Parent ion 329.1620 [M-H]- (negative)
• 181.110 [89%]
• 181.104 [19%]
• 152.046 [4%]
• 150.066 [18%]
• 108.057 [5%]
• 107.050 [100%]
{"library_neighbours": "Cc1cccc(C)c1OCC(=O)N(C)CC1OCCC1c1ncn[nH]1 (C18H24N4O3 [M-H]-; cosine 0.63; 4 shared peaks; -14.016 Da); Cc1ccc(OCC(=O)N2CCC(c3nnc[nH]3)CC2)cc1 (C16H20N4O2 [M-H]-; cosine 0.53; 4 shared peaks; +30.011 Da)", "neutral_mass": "330.1692", "formula": "C17H22N4O3", "fragments": "181.110 C8H13N4O-; 150.066 C7H8N3O-; 108.057 C5H6N3-; 107.050 C7H7O-", "smiles": "Cc1ccccc1OCC(=O)N(C)CC1OCCC1c1ncn[nH]1", "instrument": "Bruker timsTOF Pro 2", "collision_energy": "40 eV", "ccs": "190.0"}
